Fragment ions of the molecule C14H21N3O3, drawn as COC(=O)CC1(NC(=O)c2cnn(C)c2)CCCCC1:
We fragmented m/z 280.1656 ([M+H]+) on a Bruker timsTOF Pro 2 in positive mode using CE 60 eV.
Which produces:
m/e | 67.054 | 77.039 | 79.054 | 81.045 | 81.070 | 82.029 | 83.061 | 93.070 | 95.086 | 109.040
relative abundance | 6 | 4 | 7 | 2 | 12 | 6 | 7 | 3 | 10 | 100
CCS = 162.8
